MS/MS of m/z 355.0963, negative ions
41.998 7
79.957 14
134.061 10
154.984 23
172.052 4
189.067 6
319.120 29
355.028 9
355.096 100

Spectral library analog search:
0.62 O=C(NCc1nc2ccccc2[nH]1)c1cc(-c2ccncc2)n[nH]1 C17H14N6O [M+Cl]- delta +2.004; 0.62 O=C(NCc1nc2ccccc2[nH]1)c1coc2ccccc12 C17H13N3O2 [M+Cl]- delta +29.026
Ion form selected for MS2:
[M+Cl]-
Deduce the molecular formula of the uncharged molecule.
C18H16N4O2
What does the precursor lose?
ClH (hydrogen chloride) to 319.120
Unsaturation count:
13
Connectivity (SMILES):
NC(=O)c1cccc(CCNC(=O)c2ccc3nccnc3c2)c1
Known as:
N-[2-(3-carbamoylphenyl)ethyl]quinoxaline-6-carboxamide
Instrument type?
Orbitrap ID-X, MSn scans merged into one pseudo-MS2
Which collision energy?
merged NCE 15/20/40/60
